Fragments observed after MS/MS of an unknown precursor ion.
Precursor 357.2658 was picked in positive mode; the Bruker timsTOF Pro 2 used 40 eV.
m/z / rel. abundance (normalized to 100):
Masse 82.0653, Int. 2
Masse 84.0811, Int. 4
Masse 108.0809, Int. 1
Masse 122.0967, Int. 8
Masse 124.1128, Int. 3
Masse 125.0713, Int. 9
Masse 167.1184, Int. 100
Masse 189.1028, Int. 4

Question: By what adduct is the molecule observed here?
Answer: [M+H]+
Question: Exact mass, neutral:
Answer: 356.2576
Question: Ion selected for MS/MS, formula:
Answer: C21H33N4O+
Question: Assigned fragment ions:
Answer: 167.1184 C9H15N2O+, 125.0713 C6H9N2O+, 122.0967 C8H12N+
Question: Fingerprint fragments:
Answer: 84.0811 = tetrahydropyridinium (piperidine type)
Question: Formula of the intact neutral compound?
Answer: C21H32N4O
Question: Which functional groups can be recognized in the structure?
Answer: tertiary amine; aniline nitrogen; urea; benzene ring; piperidine; pyrrolidine
Question: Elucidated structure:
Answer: CN(c1ccccc1)C1CCN(C(=O)NCC2CCN(C3CC3)C2)CC1
